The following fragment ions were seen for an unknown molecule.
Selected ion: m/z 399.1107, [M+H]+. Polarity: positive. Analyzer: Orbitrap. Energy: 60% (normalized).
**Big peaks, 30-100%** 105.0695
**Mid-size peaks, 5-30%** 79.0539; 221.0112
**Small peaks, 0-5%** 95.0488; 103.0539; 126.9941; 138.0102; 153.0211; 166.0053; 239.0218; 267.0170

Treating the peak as [M+H]+ leaves a neutral of 399.1107 - 1.0073 = 398.1034 Da.
Accurate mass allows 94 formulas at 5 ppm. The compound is C21H19ClN2O4 (+0.2 ppm, 13 rings plus double bonds).
Main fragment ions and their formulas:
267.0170 C11H8ClN2O4+, loss of C10H12
239.0218 C10H8ClN2O3+, loss of C11H12O
221.0112 C10H6ClN2O2+, loss of C11H14O2
105.0695 C8H9+, loss of C13H11ClN2O4
79.0539 C6H7+, loss of C15H13ClN2O4
Final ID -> CCOC(=O)c1nn(-c2ccccc2Cl)c(=O)cc1OCc1ccc(C)cc1 | C21H19ClN2O4
